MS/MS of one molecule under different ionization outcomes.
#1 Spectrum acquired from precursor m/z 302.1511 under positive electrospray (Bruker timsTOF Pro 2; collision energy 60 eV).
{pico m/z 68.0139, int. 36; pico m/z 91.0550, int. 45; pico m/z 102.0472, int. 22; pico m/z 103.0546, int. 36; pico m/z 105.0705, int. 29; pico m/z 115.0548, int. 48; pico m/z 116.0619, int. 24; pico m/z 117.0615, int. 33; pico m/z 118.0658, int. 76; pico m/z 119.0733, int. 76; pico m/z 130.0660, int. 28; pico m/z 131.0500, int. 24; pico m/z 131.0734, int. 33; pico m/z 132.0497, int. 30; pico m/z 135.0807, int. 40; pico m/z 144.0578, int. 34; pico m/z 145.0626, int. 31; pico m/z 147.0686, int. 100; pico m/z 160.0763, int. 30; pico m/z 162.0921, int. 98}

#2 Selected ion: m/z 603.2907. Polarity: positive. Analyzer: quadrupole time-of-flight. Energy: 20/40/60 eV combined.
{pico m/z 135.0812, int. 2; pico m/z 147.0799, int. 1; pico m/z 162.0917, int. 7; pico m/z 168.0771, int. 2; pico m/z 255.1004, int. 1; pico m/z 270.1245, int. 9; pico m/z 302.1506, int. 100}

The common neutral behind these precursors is 301.1438 from 302.1511 as [M+H]+, 301.1417 from 603.2907 as [2M+H]+.
Question: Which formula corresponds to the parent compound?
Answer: C16H19N3O3
Question: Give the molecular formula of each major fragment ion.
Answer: from the [M+H]+ precursor, 162.0921 C10H12NO+, 147.0686 C9H9NO+, 119.0733 C8H9N+, 118.0658 C8H8N+, 115.0548 C9H7+
Question: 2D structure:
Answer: COCc1nc(O)cc(N2CCc3ccc(OC)cc3C2)n1
